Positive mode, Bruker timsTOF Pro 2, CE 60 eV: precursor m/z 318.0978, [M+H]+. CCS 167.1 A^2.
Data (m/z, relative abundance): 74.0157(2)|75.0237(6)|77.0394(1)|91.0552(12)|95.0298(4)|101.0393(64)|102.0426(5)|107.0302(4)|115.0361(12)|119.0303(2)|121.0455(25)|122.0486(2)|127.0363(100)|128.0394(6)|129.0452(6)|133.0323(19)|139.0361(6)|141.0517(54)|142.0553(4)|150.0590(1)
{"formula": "C14H17F2NO3S", "groups": "amide; benzene ring; aryl fluoride", "smiles": "O=C(CCc1ccc(F)c(F)c1)NCC1CCS(=O)(=O)C1"}
